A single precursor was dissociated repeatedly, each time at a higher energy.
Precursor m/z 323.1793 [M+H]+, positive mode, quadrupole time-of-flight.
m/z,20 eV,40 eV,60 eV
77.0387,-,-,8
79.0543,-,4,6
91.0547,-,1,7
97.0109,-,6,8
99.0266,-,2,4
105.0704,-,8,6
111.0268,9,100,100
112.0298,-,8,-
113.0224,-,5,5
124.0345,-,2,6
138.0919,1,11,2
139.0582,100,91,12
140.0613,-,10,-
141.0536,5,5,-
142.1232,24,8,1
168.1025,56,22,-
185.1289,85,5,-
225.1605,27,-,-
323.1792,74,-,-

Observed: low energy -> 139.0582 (C8H11S+) base peak; high energy -> 111.0268 (C6H7S+) base peak.
Fragments	225.1605 C12H21N2O2+; 185.1289 C9H17N2O2+; 168.1025 C9H14NO2+; 142.1232 C8H16NO+; 139.0582 C8H11S+; 138.0919 C8H12NO+; 111.0268 C6H7S+
Formula	C17H26N2O2S
Smiles	CCC(NC(=O)N1CCC2(CCCOC2)C1)c1csc(C)c1
